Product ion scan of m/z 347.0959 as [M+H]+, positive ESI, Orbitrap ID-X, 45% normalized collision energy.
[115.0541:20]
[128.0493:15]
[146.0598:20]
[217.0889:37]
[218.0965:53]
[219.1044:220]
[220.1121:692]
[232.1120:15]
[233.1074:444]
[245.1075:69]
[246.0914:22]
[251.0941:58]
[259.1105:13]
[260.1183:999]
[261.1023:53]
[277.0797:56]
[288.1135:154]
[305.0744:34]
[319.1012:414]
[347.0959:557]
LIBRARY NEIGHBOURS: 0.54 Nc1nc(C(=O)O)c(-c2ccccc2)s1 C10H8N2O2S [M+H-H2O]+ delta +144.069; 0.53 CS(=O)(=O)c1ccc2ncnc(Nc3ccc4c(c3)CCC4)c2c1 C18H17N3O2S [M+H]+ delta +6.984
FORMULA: C19H14N4OS
SMILES: Cc1ccccc1-c1cc(C(=O)Nc2nncs2)c2ccccc2n1
